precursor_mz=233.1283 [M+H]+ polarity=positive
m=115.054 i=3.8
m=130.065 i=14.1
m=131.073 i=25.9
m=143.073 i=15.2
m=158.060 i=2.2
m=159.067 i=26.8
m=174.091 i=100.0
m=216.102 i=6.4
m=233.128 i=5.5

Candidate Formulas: C13H16N2O2 (-0.7 ppm), C8H17ClN6 (+3.0 ppm), C6H16N8S (-3.6 ppm), C8H16F4N2O (+4.9 ppm)
Formula: C13H16N2O2
Fragments: 174.091 C11H12NO+; 159.067 C10H9NO+; 131.073 C9H9N+
Class: Organoheterocyclic compounds > Indoles and derivatives > Indoles
Groups: amide, methoxy, benzene ring, indole
Smiles: COc1ccc2[nH]cc(CCNC(C)=O)c2c1
Name: Melatonin
Reported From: Homo sapiens, Trigonella foenum-graecum, Solanum lycopersicum, Piper nigrum and others
Instrument: Orbitrap ID-X
Collision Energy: stepped or merged NCE 15/20/60
